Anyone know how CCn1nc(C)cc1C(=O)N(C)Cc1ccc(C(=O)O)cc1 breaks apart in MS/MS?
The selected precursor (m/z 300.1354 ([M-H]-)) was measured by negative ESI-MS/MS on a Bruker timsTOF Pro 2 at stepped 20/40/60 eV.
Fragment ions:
300.1362 (76), 256.1461 (100), 241.1219 (9), 227.1068 (11), 166.0983 (100), 138.0668 (13), 109.0770 (25), 81.0462 (75)
